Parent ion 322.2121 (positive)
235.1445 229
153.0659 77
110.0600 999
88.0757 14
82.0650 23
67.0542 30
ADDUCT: [M+H]+
FORMULA: C17H27N3O3
FRAGMENTS: 235.1445 C13H19N2O2+; 153.0659 C7H9N2O2+; 110.0600 C6H8NO+; 67.0542 C5H7+
SMILES: O=C(NCC(c1ccco1)N1CCOCC1)NC1CCCCC1
INSTRUMENT: Orbitrap ID-X
COLLISION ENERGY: NCE 30
